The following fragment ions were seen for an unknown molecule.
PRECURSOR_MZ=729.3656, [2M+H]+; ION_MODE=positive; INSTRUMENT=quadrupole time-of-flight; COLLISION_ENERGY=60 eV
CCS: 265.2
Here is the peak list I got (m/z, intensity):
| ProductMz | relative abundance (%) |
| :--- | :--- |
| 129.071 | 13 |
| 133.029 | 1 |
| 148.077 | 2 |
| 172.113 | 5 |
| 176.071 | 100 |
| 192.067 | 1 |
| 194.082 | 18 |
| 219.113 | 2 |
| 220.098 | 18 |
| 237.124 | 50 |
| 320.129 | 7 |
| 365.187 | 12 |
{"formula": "C22H24N2O3", "smiles": "CN(C)C(=O)c1cccc(C(=O)N2CCOC3(CCc4ccccc43)C2)c1"}
